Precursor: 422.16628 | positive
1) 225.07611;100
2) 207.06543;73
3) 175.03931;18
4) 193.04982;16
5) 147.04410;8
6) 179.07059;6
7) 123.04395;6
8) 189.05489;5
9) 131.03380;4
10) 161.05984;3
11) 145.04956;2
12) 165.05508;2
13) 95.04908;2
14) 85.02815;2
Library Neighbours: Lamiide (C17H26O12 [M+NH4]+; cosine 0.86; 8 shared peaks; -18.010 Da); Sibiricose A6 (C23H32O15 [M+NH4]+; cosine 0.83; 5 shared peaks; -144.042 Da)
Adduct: [M+NH4]+
Formula: C17H24O11
Fragments: 225.07611 C11H13O5+; 207.06543 C11H11O4+; 193.04982 C10H9O4+; 175.03931 C10H7O3+; 147.04410 C9H7O2+
Np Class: Terpenoids / Monoterpenoids / Iridoids monoterpenoids
Smiles: COC(=O)C1=COC(OC2OC(CO)C(O)C(O)C2O)C2C(CO)=CC(O)C12
Name: Deacetylasperulosidic acid methyl ester
Reported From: Gardenia jasminoides, Mussaenda pubescens, Rothmannia macrophylla, among others
Instrument: Orbitrap ID-X
Collision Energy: NCE 20
